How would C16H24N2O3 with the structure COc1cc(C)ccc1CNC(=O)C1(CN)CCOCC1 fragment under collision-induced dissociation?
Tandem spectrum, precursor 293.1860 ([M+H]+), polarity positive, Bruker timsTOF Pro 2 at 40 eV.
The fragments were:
**s (over 30%)** 105.071 / 135.081
**m (5 to 30%)** 77.039 / 79.055 / 103.055 / 107.086 / 142.087
Collision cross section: 172.4
